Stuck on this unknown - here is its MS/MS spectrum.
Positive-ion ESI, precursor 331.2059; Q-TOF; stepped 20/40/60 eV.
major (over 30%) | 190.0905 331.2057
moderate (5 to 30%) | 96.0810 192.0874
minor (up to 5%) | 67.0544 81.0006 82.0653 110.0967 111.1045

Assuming [M+H]+, what neutral mass results? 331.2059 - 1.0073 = 330.1986 Da.
Accurate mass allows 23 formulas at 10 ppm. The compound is C16H30N2O3S (+2.8 ppm, 3 rings plus double bonds).
Explained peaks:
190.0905 C8H16NO2S+, loss of C8H15NO
111.1045 C7H13N+, loss of C9H18NO3S
96.0810 C6H10N+, loss of C10H21NO3S
81.0006 CH5O2S+, loss of C15H26N2O
67.0544 C5H7+, loss of C11H24N2O3S
Possible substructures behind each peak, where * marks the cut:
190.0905 *CN(C)C1CCCC1S(C)(=O)=O
111.1045 *N1CC(C)CC(C)C1
81.0006 *S(C)(=O)=O
67.0544 *C1CCCC1*
Formula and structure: C16H30N2O3S; CC1CC(C)CN(C(=O)CN(C)C2CCCC2S(C)(=O)=O)C1
